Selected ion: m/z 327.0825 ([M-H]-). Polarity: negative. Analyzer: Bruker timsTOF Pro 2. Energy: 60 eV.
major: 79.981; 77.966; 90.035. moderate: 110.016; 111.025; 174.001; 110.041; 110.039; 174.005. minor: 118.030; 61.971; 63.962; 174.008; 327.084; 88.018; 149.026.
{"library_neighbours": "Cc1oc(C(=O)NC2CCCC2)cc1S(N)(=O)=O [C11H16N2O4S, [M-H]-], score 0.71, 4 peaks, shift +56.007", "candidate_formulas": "C22H13FO2 (-0.6 ppm), C14H17FN2O4S (+1.4 ppm), C22H16OS (-7.3 ppm); 75 CHNOPSFCl formulas within 10 ppm", "formula": "C14H17FN2O4S", "smiles": "NS(=O)(=O)c1ccc(F)c(C(=O)N2CCCC23CCOC3)c1"}
